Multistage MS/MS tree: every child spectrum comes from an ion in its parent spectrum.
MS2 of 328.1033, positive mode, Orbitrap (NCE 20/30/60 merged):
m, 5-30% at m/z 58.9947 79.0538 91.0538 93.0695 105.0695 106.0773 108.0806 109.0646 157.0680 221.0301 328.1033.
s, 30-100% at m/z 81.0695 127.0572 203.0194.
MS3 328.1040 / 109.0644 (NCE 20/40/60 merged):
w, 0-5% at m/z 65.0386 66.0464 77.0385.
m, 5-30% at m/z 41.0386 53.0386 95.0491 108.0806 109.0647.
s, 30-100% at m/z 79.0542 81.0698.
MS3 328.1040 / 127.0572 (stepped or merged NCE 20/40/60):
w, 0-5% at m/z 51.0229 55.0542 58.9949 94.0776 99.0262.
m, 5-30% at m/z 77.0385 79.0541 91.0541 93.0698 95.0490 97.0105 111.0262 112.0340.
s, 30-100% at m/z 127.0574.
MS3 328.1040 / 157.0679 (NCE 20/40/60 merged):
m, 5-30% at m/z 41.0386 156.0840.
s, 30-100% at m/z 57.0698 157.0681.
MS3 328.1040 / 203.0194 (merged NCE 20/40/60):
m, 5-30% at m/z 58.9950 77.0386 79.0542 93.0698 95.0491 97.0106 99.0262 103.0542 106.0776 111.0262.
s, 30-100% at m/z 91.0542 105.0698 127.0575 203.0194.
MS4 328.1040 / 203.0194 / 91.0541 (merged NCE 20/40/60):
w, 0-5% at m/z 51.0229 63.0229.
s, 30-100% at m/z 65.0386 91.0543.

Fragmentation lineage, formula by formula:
C15H22NO3S2+, minus C8H13NO2S2 gives C7H9O+
C15H22NO3S2+, minus C8H11NO3S gives C7H11S+
C15H22NO3S2+, minus C7H11NO gives C8H11O2S2+, minus CH4O2S2 gives C7H7+
Ion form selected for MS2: [M+H]+. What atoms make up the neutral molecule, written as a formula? C15H21NO3S2. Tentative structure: c1cc(S(=O)(=O)NC(=O)C2CC=CCC2)sc1C(C)(C)C.
